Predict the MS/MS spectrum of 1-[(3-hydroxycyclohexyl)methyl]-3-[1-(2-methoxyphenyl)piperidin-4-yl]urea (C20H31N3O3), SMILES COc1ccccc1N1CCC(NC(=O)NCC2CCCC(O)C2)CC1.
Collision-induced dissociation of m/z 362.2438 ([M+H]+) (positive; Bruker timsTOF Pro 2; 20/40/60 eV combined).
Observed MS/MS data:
Large (> 30 %):
190.1237 [C12H16NO+] 233.1296 [C13H17N2O2+] 362.2444 [C20H32N3O3+]
Medium (5–30 %):
120.0454 [C7H6NO+] 121.0539 [C7H7NO+] 134.0609 [C8H8NO+] 136.0767 [C8H10NO+] 162.0924 [C10H12NO+] 174.0926 [C11H12NO+] 207.1504 [C12H19N2O+]
Small (≤ 5 %):
95.0861 [C7H11+] 147.0700 [C9H9NO+] 148.0768 [C9H10NO+] 175.0999 [C11H13NO+] 188.1080 [C12H14NO+] 239.1759 [C13H23N2O2+]
